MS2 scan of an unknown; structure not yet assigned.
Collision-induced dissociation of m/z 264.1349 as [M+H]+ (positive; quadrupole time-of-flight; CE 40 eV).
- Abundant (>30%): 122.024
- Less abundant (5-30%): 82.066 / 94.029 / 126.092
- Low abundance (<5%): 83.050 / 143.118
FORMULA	C13H17N3O3
SMILES	C(=O)(c1ccc(O)nc1)N1CCC(CC(N)=O)CC1
